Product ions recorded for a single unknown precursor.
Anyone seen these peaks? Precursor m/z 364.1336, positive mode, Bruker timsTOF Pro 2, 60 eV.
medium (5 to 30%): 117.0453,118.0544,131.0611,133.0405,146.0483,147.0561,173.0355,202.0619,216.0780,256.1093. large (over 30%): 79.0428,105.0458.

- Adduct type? [M+H]+
- Monoisotopic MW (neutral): 363.1253
- Going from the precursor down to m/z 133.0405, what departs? C10H17NO3S
- Neutral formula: C17H21N3O4S
- DBE: 9
- Detected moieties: amide; pyridine
- Can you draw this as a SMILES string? CCC1(CC)CN(C(=O)c2coc(-c3cccnc3)n2)CCS1(=O)=O
